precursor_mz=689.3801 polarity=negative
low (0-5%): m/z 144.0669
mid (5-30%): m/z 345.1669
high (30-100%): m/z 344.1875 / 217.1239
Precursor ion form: [2M-H]-. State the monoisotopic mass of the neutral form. 345.1940. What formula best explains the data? C20H27NO4. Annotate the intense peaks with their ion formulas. 344.1875 C20H26NO4-, 217.1239 C14H17O2-. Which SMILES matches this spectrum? O=C(O)CC1CN(C(=O)CC2CCC(c3ccccc3)CC2)CCO1. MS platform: Bruker timsTOF Pro 2. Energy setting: stepped 20/40/60 eV. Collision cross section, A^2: 260.8.
